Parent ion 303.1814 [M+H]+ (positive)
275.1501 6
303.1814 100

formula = C16H22N4O2
precursor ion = C16H23N4O2+
fragments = 275.1501 C14H19N4O2+
smiles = O=C(NC1CC1)C1CN(c2cc(C3CCC3)ncn2)CCO1
name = 4-(6-cyclobutylpyrimidin-4-yl)-N-cyclopropylmorpholine-2-carboxamide
instrument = Orbitrap ID-X
collision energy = NCE 20
